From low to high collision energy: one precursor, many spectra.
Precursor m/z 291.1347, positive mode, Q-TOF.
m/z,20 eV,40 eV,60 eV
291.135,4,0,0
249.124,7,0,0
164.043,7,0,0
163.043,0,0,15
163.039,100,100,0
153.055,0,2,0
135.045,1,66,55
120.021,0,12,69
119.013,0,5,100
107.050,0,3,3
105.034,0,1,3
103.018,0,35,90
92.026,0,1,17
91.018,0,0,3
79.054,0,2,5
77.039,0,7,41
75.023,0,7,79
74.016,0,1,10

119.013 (C7H3O2+) becomes the base peak at high energy, while 163.039 (C9H7O3+) holds that role at low energy.
Adduct	[M+H]+
Fragments	163.039 C9H7O3+; 135.045 C8H7O2+; 120.021 C7H4O2+; 119.013 C7H3O2+; 103.018 C7H3O+; 92.026 C6H4O+; 77.039 C6H5+; 75.023 C6H3+
Formula	C15H18N2O4
Smiles	C(=O)(c1ccc(C(=O)OC)cc1)N1CCN(C(C)=O)CC1
